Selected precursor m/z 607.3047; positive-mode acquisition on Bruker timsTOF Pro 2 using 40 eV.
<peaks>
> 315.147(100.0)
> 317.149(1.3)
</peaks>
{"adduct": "[2M+Na]+", "neutral_mass": "292.1576", "formula": "C19H20N2O"}
